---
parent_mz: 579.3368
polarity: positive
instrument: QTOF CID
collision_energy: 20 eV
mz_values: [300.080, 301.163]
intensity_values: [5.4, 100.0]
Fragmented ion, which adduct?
[2M+Na]+
Molecular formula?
C14H22N4O2
Identify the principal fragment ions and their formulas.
301.163 C14H22N4NaO2+
